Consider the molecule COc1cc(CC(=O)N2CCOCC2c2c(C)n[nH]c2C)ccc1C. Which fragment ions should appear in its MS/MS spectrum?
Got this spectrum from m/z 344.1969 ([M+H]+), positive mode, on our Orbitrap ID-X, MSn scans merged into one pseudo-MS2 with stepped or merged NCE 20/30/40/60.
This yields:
# > 30 %
91.054,135.080,206.118
# 5–30 %
77.039,79.054,86.060,95.049,103.054,105.070,120.057,139.086,344.197
